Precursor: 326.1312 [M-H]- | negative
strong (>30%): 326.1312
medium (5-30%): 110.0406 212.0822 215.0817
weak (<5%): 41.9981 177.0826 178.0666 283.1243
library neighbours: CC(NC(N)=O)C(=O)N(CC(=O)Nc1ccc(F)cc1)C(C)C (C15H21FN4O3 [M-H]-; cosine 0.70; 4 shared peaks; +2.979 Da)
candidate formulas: C18H18FN3O2 (+0.5 ppm), C10H25N5O3S2 (-4.3 ppm), C13H18F5N3O (+4.5 ppm); 20 CHNOPSFCl formulas within 5 ppm
formula: C18H18FN3O2
diagnostic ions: 41.9981 = cyanate
groups: lactam; urea; benzene ring; aryl fluoride
smiles: c1ccc(F)cc1NC(=O)NC1CCCN(c2ccccc2)C1=O
instrument: Orbitrap ID-X
collision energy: NCE 20%
